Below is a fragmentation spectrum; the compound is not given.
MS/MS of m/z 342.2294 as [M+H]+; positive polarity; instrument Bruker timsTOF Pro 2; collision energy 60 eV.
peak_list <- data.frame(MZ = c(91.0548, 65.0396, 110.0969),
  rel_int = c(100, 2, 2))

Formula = C19H27N5O
Smiles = CN(CC1(C)CCN(Cc2ccccc2)CC1)C(=O)Cn1cncn1
